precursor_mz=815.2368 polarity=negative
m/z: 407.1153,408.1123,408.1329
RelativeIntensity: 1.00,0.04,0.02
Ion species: [2M-H]-. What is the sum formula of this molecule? C16H20N6O5S. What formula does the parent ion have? C32H39N12O10S2-. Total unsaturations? 10. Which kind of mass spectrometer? Bruker timsTOF Pro 2. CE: 40 eV. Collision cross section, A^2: 260.0.
